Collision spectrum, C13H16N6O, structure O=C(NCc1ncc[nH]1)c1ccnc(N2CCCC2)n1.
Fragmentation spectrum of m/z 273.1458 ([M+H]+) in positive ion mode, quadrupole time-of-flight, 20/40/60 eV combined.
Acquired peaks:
{[273.1462, 100]|[256.1210, 6]|[205.1094, 5]|[193.1094, 100]|[175.0985, 8]|[150.1035, 3]|[148.0878, 80]|[119.0612, 3]|[106.0408, 27]|[94.0409, 7]|[81.0458, 30]|[79.0302, 6]}
CCS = 170.4
